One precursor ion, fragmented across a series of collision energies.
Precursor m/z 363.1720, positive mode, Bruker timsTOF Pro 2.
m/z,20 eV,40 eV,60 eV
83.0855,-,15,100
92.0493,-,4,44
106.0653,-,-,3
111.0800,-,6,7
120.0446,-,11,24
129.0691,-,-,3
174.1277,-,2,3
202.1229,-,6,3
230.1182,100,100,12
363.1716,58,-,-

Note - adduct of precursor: [M+H]+. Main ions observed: 120.0446 C7H6NO+; 92.0493 C6H6N+; 83.0855 C6H11+. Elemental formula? C19H23FN2O4. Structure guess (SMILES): C1CCC(C(=O)Nc2cccc(C(=O)N3CCC(F)(C(=O)O)C3)c2)CC1.
